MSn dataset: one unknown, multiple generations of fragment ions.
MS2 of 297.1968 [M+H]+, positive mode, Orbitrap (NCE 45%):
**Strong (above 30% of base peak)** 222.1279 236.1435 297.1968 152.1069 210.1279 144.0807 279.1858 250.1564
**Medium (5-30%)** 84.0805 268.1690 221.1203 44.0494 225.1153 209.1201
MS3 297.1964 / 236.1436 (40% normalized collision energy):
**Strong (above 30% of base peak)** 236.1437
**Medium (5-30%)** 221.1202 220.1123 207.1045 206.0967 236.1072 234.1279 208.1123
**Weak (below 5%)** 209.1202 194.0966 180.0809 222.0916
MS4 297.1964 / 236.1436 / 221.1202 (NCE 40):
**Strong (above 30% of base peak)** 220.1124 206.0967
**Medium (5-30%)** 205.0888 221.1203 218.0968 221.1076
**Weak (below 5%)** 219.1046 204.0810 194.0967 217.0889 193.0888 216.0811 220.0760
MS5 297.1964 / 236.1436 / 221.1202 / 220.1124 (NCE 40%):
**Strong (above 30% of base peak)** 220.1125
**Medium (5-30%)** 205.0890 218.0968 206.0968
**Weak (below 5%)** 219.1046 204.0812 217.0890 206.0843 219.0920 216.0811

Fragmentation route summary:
C19H25N2O+, minus C2H7NO gives C17H18N+, minus CH3 gives C16H15N+, minus H gives C16H14N+
{"formula": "C19H24N2O", "smiles": "CCC12CCCN3CCc4c(n(c5ccccc45)C(O)C1)C32", "name": "14-Isoeburnamine", "main_family": "Apocynaceae"}
